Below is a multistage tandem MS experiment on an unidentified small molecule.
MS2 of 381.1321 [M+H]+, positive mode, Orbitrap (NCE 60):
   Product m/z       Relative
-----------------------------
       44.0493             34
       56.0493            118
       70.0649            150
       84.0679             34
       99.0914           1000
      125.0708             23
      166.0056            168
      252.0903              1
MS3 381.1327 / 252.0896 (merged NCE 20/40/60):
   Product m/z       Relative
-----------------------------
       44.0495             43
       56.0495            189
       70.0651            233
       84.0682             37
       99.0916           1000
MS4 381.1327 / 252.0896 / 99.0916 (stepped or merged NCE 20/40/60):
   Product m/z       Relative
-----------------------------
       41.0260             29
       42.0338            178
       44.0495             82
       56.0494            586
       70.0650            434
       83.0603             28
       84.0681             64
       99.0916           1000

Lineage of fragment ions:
C17H22ClN4O4+, minus C5H7NO3 gives C12H15ClN3O+, minus C7H4ClNO gives C5H11N2+
Question: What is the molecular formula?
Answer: C17H21ClN4O4
Question: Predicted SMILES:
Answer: c12ccc(Cl)cc1oc(CN1CCN(C(=O)NCC(=O)OCC)CC1)n2
Question: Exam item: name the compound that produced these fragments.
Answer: ETHYL 2-({4-[(6-CHLORO-1,3-BENZOXAZOL-2-YL)METHYL]PIPERAZINE-1-CARBONYL}AMINO)ACETATE
